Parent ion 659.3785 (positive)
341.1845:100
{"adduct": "[2M+Na]+", "formula": "C18H26N2O3", "instrument": "Bruker timsTOF Pro 2", "collision_energy": "stepped 20/40/60 eV", "ccs": "253.2"}
